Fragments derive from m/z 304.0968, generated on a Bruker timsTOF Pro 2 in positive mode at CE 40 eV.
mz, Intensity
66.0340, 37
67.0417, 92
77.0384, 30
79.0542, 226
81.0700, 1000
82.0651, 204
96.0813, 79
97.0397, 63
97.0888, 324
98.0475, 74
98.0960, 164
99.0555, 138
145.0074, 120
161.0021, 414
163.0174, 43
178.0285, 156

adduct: [M+H]+
formula: C11H17N3O5S
groups: carboxylic acid; sulfonamide; pyrrolidine
smiles: Cc1onc(N)c1S(=O)(=O)N1C(C(=O)O)CCC1(C)C
name: 1-[(3-amino-5-methyl-1,2-oxazol-4-yl)sulfonyl]-5,5-dimethylpyrrolidine-2-carboxylic acid
